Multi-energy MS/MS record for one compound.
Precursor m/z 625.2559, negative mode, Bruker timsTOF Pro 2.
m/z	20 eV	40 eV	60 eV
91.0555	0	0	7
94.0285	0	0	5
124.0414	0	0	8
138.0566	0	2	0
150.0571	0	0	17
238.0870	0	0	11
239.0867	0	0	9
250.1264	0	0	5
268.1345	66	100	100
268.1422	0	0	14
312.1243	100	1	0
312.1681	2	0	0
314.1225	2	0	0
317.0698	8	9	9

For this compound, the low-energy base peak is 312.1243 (C18H18NO4-) and the high-energy base peak is 268.1345 (C17H18NO2-).
{"adduct": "[2M-H]-", "formula": "C18H19NO4", "smiles": "Cc1occc1C(=O)N1CCC(C(=O)O)(c2ccccc2)CC1", "name": "1-(2-methylfuran-3-carbonyl)-4-phenylpiperidine-4-carboxylic acid"}
